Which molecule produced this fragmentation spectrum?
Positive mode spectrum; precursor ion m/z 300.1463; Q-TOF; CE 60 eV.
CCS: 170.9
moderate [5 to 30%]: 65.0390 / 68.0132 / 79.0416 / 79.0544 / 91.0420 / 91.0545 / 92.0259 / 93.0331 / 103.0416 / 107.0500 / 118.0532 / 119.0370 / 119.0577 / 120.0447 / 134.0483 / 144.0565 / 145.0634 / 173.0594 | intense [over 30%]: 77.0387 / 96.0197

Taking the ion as [M+H]+, the neutral mass is 300.1463 - 1.0073 = 299.1390 Da.
Of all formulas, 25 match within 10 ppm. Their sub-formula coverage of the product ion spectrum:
C12H18FN5O3 -1.2 ppm, 94%
C15H17N5O2 +2.7 ppm, 100%
C13H22N3O3P -2.9 ppm, 94%
C10H18ClN9 +5.5 ppm, 94%
Top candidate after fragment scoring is C15H17N5O2 at +2.7 ppm with RDBE 10.
Interpretation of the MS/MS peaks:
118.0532 C7H6N2+, loss of C8H12N3O2
107.0500 C7H7O+, loss of C8H11N5O
93.0331 C6H5O+, loss of C9H13N5O
91.0545 C7H7+, loss of C8H11N5O2
79.0544 C6H7+, loss of C9H11N5O2
77.0387 C6H5+, loss of C9H13N5O2; phenyl
65.0390 C5H5+, loss of C10H13N5O2
Possible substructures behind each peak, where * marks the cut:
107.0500 *c1ccccc1OC
93.0331 *Oc1ccccc1*
79.0544 *c1ccccc1*
77.0387 *c1ccccc1*
Answer: 5-(1-tert-butyl-1H-1,2,3-triazol-4-yl)-3-(2-methoxyphenyl)-1,2,4-oxadiazole; C15H17N5O2; COc1ccccc1-c1noc(-c2cn(C(C)(C)C)nn2)n1
